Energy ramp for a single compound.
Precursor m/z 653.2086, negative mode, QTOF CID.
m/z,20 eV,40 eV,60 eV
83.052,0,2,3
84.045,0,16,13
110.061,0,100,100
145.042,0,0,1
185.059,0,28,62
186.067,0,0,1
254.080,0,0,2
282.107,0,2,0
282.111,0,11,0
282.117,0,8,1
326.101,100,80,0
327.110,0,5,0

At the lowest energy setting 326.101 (C16H15F3NO3-) is the base peak; at the highest, 110.061 (C6H8NO-) is.
Adduct	[2M-H]-
Fragments	326.101 C16H15F3NO3-; 282.111 C15H15F3NO-; 185.059 C10H8F3-; 110.061 C6H8NO-; 84.045 C4H6NO-
Formula	C16H16F3NO3
Smiles	O=C(O)C1(C(=O)N2CCC(c3cccc(C(F)(F)F)c3)C2)CC1
